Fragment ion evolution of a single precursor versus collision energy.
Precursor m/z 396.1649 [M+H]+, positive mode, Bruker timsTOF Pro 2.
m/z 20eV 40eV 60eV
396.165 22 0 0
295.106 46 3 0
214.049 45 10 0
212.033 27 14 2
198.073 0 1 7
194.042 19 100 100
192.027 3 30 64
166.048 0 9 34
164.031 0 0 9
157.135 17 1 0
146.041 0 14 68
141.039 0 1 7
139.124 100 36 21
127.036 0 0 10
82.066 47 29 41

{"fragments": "157.135 C8H17N2O+; 139.124 C8H15N2+; 82.066 C5H8N+", "formula": "C18H20F3N5O2", "smiles": "CC(=O)N(C)C1CCN(C(=O)c2cn(-c3ccccc3C(F)(F)F)nn2)CC1"}
